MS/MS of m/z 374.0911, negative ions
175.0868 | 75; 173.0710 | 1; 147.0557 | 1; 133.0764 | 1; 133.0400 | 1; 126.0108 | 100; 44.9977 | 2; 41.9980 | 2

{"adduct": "[M+HCOO]-", "formula": "C17H16ClN3O2", "smiles": "O=C(Nc1ccc(Cl)cc1)Nc1ccc(N2CCCC2=O)cc1", "instrument": "Orbitrap ID-X", "collision_energy": "NCE 60%"}
